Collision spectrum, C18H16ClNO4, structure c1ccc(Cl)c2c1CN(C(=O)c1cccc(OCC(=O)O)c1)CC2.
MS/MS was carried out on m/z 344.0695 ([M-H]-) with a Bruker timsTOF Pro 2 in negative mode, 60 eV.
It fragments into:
286.0634 9 C16H13ClNO2-
249.0807 4 C16H11NO2-
148.0386 3 C8H6NO2-
146.0245 11 C8H4NO2-
136.0418 4 C7H6NO2-
130.0657 3 C9H8N-
121.0279 5 C7H5O2-
118.0301 6 C7H4NO-
93.0350 100 C6H5O-
92.0274 37
